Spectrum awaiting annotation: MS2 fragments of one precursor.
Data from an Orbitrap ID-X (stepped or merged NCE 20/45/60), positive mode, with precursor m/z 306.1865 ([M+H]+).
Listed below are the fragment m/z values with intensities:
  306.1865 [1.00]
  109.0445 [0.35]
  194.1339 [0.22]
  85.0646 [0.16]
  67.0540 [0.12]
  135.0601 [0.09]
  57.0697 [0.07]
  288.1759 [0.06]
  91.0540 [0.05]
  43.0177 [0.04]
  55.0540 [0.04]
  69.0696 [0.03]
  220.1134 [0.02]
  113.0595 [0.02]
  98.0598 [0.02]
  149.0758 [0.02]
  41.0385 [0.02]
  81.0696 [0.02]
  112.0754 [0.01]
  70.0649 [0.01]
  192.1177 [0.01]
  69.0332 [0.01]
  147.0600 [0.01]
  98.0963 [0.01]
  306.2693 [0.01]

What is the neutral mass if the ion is [M+H]+? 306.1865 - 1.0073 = 305.1792 Da.
We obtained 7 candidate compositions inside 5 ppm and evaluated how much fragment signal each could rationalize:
C18H24FNO2 +0.4 ppm, 100%
C11H24FN7S -1.9 ppm, 50%
C21H23NO +4.1 ppm, 47%
Unlike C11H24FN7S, C18H24FNO2 can explain m/z 194.1339, namely as C12H17FN+.
Chosen: C18H24FNO2. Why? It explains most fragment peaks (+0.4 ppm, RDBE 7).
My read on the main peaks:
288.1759 C18H23FNO+, loss of water (H2O)
194.1339 C12H17FN+, loss of C6H8O2
135.0601 C9H8F+, loss of C9H17NO2
109.0445 C7H6F+, loss of C11H19NO2; fluorobenzyl
91.0540 C7H7+, loss of C11H18FNO2; benzyl/tropylium
85.0646 C5H9O+, loss of C13H16FNO
67.0540 C5H7+, loss of C13H18FNO2
57.0697 C4H9+, loss of C14H16FNO2; butyl cation
43.0177 C2H3O+, loss of C16H22FNO
Hence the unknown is C1CCCN(C(=O)C2CCOCC2)CC1c1ccc(F)cc1, corresponding to C18H24FNO2.
Isomeric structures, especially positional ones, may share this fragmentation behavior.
